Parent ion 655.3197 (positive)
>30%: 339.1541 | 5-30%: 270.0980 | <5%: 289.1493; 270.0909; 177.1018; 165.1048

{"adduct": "[2M+Na]+", "formula": "C15H20N6O2", "fragments": "339.1541 C15H20N6NaO2+, 270.0980 C13H12N5O2+", "smiles": "C1CNCC1Oc1ccnc(CNC(=O)c2nnn(C)c2C)c1", "instrument": "Bruker timsTOF Pro 2", "collision_energy": "60 eV", "ccs": "261.7"}
